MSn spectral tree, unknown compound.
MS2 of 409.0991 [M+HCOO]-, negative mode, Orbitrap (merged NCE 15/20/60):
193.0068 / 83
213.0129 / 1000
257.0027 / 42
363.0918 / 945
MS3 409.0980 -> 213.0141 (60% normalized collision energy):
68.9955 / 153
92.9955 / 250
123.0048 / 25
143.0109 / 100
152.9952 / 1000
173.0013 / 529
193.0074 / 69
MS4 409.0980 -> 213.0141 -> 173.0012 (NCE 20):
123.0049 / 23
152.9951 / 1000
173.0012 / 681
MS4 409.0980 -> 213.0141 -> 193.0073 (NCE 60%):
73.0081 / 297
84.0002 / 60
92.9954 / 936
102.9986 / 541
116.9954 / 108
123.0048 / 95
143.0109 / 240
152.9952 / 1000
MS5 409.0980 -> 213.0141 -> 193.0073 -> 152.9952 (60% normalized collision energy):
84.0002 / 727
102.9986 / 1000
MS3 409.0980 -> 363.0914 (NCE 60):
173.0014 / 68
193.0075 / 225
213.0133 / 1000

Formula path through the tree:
C17H15F6N2O3- -(C9H12N2O3)-> C8H3F6- -(F2H2)-> C8HF4-
C17H15F6N2O3- -(C9H12N2O3)-> C8H3F6- -(FH)-> C8H2F5-
C17H15F6N2O3- -(CH2O2)-> C16H13F6N2O-
What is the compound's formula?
C16H14F6N2O
Please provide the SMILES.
O=C(NCCCn1cccc1)c1cc(C(F)(F)F)cc(C(F)(F)F)c1
